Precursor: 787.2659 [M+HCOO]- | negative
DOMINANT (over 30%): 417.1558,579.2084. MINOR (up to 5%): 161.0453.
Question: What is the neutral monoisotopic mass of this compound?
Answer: 742.2684
Question: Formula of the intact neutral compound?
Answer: C34H46O18
Question: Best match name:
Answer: Liriodendrin
Question: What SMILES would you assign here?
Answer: COc1cc(C2OCC3C(c4cc(OC)c(OC5OC(CO)C(O)C(O)C5O)c(OC)c4)OCC23)cc(OC)c1OC1OC(CO)C(O)C(O)C1O
Question: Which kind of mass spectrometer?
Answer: Orbitrap ID-X
Question: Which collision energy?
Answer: NCE 15
